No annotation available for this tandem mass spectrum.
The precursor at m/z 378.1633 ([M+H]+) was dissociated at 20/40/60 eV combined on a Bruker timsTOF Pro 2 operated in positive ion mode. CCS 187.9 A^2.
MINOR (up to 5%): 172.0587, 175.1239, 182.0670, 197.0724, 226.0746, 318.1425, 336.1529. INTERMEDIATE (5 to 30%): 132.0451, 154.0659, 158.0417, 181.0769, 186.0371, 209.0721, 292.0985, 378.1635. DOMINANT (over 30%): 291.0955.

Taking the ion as [M+H]+, the neutral mass is 378.1633 - 1.0073 = 377.1560 Da.
Accurate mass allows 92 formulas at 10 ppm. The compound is C19H21F2N3O3 (+2.5 ppm, 10 rings plus double bonds).
Interpreting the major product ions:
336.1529 C17H20F2N3O2+, loss of ketene (C2H2O)
318.1425 C17H18F2N3O+, loss of C2H4O2
291.0955 C15H13F2N2O2+, loss of C4H9NO
186.0371 C8H6F2NO2+, loss of C11H16N2O
158.0417 C7H6F2NO+, loss of C12H16N2O2
Proposed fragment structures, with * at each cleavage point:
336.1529 *N(CC)Cc1ccccc1NC(=O)c1ccnc(OCC(F)F)c1
291.0955 *Cc1ccccc1NC(=O)c1ccnc(OCC(F)F)c1
186.0371 *C(=O)c1ccnc(OCC(F)F)c1
158.0417 *c1ccnc(OCC(F)F)c1
These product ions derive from CCN(Cc1ccccc1NC(=O)c1ccnc(OCC(F)F)c1)C(C)=O, molecular formula C19H21F2N3O3.
